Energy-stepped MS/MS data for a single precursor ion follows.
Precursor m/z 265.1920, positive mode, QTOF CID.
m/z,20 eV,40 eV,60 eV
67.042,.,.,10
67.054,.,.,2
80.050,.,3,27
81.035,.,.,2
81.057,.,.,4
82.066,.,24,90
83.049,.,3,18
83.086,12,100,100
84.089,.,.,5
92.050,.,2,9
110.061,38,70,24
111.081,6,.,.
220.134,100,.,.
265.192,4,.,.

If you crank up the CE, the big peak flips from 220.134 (C13H18NO2+) to 83.086 (C6H11+).
ADDUCT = [M+H]+
FRAGMENTS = 220.134 C13H18NO2+, 110.061 C6H8NO+, 83.086 C6H11+, 83.049 C5H7O+, 82.066 C5H8N+, 80.050 C5H6N+, 67.042 C4H5N+
FORMULA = C15H24N2O2
SMILES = CN(C)C(CNC(=O)C1CCCCC1)c1ccco1
